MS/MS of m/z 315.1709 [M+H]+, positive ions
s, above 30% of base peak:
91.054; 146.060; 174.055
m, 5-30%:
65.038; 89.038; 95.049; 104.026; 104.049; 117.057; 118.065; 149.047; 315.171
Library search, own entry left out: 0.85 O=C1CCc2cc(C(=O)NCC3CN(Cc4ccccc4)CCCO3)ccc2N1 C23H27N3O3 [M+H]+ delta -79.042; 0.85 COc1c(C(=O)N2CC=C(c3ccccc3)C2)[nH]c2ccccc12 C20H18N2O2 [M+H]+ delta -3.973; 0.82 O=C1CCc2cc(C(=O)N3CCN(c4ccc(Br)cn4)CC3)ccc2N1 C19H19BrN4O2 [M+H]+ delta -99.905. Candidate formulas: C12H28Cl2N4O (-1.3 ppm), C9H24FN6O3P (+1.5 ppm), C18H22N2O3 (+1.8 ppm), C17H27ClO3 (-4.0 ppm); 18 CHNOPSFCl formulas within 5 ppm. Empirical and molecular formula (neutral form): C18H22N2O3. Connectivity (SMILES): COc1c(C(=O)N2CCOCC2CC2CC2)[nH]c2ccccc12. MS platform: Orbitrap ID-X, MSn scans merged into one pseudo-MS2. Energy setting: NCE 20/30/40/60 merged.
